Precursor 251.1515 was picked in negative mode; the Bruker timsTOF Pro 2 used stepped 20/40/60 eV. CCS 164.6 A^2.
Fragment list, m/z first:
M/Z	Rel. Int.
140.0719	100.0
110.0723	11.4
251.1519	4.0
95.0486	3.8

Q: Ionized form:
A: [M-H]-
Q: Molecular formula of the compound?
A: C12H20N4O2
Q: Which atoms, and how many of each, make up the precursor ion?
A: C12H19N4O2-
Q: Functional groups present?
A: alcohol; urea; pyrazole
Q: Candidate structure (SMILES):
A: Cc1nn(C)cc1NC(=O)NC1CCCCC1O
Q: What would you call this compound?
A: 3-(1,3-dimethyl-1H-pyrazol-4-yl)-1-[(1S,2S)-2-hydroxycyclohexyl]urea
